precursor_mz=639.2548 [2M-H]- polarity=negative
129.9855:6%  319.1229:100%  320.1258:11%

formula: C15H20N4O2S
instrument: Bruker timsTOF Pro 2
collision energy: stepped 20/40/60 eV
ccs: 239.8
